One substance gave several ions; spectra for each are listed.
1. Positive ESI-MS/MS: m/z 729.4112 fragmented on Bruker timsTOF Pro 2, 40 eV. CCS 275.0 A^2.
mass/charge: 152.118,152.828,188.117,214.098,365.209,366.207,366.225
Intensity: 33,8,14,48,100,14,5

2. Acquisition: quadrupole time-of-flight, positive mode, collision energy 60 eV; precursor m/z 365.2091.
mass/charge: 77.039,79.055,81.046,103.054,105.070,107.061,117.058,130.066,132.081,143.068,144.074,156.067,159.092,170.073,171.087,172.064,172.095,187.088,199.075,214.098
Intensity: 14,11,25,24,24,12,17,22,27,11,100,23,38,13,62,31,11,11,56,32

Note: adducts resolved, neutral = 364.2020 from 729.4112 as [2M+H]+, 364.2018 from 365.2091 as [M+H]+.
MolecularFormula: C20H24N6O. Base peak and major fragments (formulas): from the [2M+H]+ precursor, 365.209 C20H25N6O+, 214.098 C12H12N3O+, 188.117 C11H14N3+, 152.118 C8H14N3+. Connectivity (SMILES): [nH]1cc(C2CCCCN2C(=O)Nc2cnn(-c3ccc(C)cc3C)c2)cn1.
